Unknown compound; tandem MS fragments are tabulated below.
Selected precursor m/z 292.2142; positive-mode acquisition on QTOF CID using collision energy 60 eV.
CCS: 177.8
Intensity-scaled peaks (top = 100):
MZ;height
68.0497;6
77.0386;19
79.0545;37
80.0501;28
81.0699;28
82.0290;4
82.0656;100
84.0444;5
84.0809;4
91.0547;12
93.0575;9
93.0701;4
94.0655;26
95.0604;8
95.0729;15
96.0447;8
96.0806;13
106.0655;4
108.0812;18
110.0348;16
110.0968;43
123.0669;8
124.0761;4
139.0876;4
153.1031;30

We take [M+H]+, so the intact neutral weighs 292.2142 - 1.0073 = 291.2069 Da.
Formula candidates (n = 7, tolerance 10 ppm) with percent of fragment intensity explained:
C12H26FN5O2 -0.4 ppm, 50%
C13H30N3O2P -2.2 ppm, 49%
C15H25N5O +3.5 ppm, 100%
C15H33NS2 +5.1 ppm, 1%
C12H29N5OS -8.1 ppm, 47%
Most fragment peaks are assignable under C15H25N5O, so it is kept (+3.5 ppm, RDBE 6).
Working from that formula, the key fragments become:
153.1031 C8H13N2O+, loss of C7H13N3
110.0968 C7H12N+, loss of C8H14N4O
108.0812 C7H10N+, loss of C8H16N4O
94.0655 C6H8N+, loss of C9H18N4O
82.0656 C5H8N+, loss of C10H18N4O
81.0699 C6H9+, loss of C9H17N5O
80.0501 C5H6N+, loss of C10H20N4O
79.0545 C6H7+, loss of C9H19N5O
77.0386 C6H5+, loss of C9H21N5O
Compound: Cc1c(C(=O)N(C)C2CN3CCC2CC3)nnn1C(C)C; Formula: C15H25N5O
